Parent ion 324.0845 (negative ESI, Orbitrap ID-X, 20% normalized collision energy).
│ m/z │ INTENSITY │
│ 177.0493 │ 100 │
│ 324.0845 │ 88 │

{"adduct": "[M-H]-", "formula": "C14H19N3O2S2", "groups": "sulfonamide; thiophene; pyrazole", "smiles": "Cc1nn(CCNS(=O)(=O)C2CC2)c(C)c1-c1cccs1"}
